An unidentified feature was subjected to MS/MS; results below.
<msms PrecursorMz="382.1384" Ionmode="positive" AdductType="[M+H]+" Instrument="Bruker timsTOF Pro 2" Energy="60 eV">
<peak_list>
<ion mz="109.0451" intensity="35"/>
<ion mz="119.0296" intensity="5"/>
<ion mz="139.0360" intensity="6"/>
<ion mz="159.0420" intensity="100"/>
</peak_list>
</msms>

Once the [M+H]+ adduct is accounted for, M = 382.1384 - 1.0073 = 381.1311 Da.
Mass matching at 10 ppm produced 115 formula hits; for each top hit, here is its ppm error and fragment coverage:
C15H19F4N3O4 -0.1 ppm, 100%
C13H16FN9O4 +0.5 ppm, 100%
C18H18F3N3O3 +2.9 ppm, 100%
C16H15F4N7 -3.6 ppm, 100%
Fragment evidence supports C18H18F3N3O3 and C16H15F4N7 equally; accepted formula C18H18F3N3O3 at +2.9 ppm with RDBE 10.
Major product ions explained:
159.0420 C8H6F3+, loss of C10H13N3O3
119.0296 C8H4F+, loss of C10H15F2N3O3
109.0451 C7H6F+, loss of C11H13F2N3O3
Substructure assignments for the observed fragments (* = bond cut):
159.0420 *Cc1cccc(C(F)(F)F)c1
Output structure CCOC(=O)N1CCc2nn(Cc3cccc(C(F)(F)F)c3)c(=O)cc2C1, formula C18H18F3N3O3.
Caveat: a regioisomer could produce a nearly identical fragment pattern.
